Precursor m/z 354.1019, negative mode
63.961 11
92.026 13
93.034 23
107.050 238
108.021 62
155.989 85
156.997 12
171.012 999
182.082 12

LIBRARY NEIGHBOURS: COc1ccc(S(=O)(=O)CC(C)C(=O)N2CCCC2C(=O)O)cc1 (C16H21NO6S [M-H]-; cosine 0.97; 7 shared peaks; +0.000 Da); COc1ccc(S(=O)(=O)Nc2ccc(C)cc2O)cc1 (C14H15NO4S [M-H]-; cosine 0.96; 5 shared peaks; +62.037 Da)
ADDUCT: [M-H]-
FORMULA: C16H21NO6S
RDBE: 7
SMILES: COc1ccc(S(=O)(=O)CC(C)C(=O)N2CCC(C(=O)O)C2)cc1
INSTRUMENT: Bruker timsTOF Pro 2
COLLISION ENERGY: 40 eV
CCS: 184.6
